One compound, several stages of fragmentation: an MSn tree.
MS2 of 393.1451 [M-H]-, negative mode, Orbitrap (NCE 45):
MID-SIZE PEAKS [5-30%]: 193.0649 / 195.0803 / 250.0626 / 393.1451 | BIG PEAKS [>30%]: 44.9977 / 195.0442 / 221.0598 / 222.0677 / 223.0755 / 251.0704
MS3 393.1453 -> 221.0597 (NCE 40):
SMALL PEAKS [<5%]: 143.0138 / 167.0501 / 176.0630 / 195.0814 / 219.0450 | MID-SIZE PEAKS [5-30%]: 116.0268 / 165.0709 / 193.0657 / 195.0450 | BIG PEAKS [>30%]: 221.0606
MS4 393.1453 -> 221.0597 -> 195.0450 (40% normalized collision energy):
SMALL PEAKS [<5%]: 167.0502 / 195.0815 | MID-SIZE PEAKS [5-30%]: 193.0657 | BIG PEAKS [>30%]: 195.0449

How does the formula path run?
C22H21N2O5- -(C7H12N2O3)-> C15H9O2- -(C2H2)-> C13H7O2-
formula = C22H22N2O5
smiles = CN(C)CCN1C(=O)C(=O)C(=C(O)c2ccccc2)C1c1ccc2c(c1)OCO2
